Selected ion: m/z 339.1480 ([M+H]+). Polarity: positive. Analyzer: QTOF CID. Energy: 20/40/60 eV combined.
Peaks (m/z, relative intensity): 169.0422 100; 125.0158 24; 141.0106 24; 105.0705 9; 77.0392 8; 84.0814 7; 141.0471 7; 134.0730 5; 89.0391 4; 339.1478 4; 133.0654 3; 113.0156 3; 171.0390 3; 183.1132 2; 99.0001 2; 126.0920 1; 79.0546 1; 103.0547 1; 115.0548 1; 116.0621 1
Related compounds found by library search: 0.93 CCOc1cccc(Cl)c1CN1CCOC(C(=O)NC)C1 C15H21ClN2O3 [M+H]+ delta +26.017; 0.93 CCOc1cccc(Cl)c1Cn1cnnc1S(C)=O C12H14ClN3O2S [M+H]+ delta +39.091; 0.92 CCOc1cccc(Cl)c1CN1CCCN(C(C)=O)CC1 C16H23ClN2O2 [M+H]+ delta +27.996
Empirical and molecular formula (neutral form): C17H23ClN2O3
Groups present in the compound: amide; benzene ring; pyrrolidine; aryl chloride
Structure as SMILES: CCOc1cc(Cl)ccc1CNC(=O)C1(C)CCN(C(C)=O)C1
